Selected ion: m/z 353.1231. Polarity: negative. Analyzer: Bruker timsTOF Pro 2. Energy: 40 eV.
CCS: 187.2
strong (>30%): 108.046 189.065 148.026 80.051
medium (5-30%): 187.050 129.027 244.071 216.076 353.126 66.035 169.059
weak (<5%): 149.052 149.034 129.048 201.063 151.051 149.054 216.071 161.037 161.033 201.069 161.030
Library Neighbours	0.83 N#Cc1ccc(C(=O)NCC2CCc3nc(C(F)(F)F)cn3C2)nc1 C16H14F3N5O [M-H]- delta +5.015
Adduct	[M-H]-
Formula	C16H17F3N4O2
Fragments	189.065 C8H8F3N2-, 187.050 C8H6F3N2-, 148.026 C5H3F3N2-
Groups	amide, pyridine, imidazole, trifluoromethyl
Smiles	Cn1ccc(C(=O)NCC2CCc3nc(C(F)(F)F)cn3C2)cc1=O
